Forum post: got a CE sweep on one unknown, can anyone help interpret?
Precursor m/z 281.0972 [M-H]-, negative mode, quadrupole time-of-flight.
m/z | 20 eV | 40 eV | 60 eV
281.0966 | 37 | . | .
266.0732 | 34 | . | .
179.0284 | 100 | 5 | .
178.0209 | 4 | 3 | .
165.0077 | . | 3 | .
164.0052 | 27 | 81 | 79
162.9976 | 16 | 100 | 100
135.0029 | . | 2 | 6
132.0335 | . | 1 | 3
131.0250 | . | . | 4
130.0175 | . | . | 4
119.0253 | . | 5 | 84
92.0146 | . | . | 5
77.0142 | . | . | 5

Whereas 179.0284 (C8H7N2OS-) is the most intense fragment under gentle conditions, 162.9976 (C7H3N2OS-) prevails under harsh ones.
1. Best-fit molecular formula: C13H18N2O3S
2. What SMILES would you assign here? COc1ccc2nc(SCCC(OC)OC)[nH]c2c1
3. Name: 2-[(3,3-dimethoxypropyl)sulfanyl]-6-methoxy-1H-1,3-benzodiazole
